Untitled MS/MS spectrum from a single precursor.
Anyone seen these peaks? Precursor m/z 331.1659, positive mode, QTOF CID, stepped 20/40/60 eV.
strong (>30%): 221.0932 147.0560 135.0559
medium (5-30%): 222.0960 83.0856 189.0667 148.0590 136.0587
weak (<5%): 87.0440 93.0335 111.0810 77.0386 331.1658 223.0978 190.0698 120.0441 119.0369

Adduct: [M+H]+
Formula: C18H22N2O4
Groups: ester; amide; methoxy; benzene ring
Smiles: COC(=O)CCN(C(=O)CC1CCCC1)c1nc2ccccc2o1
